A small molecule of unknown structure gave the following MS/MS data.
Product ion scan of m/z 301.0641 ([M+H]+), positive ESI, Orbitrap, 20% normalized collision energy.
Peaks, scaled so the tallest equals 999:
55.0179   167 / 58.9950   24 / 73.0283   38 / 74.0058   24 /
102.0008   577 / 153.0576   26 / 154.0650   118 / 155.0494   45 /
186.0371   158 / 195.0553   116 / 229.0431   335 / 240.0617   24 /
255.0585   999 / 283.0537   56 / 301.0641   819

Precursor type [M+H]+; M(neutral) = 301.0641 - 1.0073 = 300.0568 Da.
Mass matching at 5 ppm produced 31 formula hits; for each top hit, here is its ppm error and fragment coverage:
C15H12N2O3S -0.1 ppm, 99%
C7H13F5N2O3S +0.4 ppm, 66%
C7H14ClFN6O2S -1.1 ppm, 98%
Candidate C15H12N2O3S preferred (-0.1 ppm, RDBE 11); candidates such as C7H14ClFN6O2S achieve the same coverage only with more heteroatom kinds.
Candidate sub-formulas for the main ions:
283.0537 C15H11N2O2S+, loss of water (H2O)
255.0585 C14H11N2OS+, loss of formic acid (or H2O + CO) (CH2O2)
229.0431 C12H9N2OS+, loss of C3H4O2
195.0553 C12H7N2O+, loss of C3H6O2S
73.0283 C3H5O2+, loss of C12H8N2OS
55.0179 C3H3O+, loss of C12H10N2O2S
Fragment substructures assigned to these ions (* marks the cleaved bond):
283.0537 *C(=O)CCSc1nnc(-c2ccc3ccccc3c2)o1
255.0585 *CCSc1nnc(-c2ccc3ccccc3c2)o1
229.0431 *Sc1nnc(-c2ccc3ccccc3c2)o1
195.0553 *c1nnc(-c2ccc3ccccc3c2)o1
What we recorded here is 3-((5-(Naphthalen-2-yl)-1,3,4-oxadiazol-2-yl)thio)propanoic acid, with formula C15H12N2O3S and SMILES O=C(O)CCSc1nnc(-c2ccc3ccccc3c2)o1.
